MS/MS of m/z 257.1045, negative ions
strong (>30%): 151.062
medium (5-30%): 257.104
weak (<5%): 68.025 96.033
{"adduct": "[M-H]-", "neutral_mass": "258.1117", "formula": "C13H14N4O2", "fragments": "151.062 C6H7N4O-", "smiles": "CC1COc2ccccc2CN1C(=O)c1c[nH]nn1", "name": "3-methyl-4-(1H-1,2,3-triazole-4-carbonyl)-2,3,4,5-tetrahydro-1,4-benzoxazepine", "instrument": "Bruker timsTOF Pro 2", "collision_energy": "20/40/60 eV combined", "ccs": "161.0"}
